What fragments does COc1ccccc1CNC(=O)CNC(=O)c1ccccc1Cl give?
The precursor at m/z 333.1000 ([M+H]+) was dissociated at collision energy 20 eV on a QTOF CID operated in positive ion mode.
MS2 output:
above 30% of base peak: 121.065 [C8H9O+]. 5-30%: 91.055 [C7H7+], 196.017 [C9H7ClNO2+], 138.995 [C7H4ClO+], 138.092 [C8H12NO+]. below 5%: 168.022 [C8H7ClNO+], 93.070 [C7H9+].
Collision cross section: 245.9
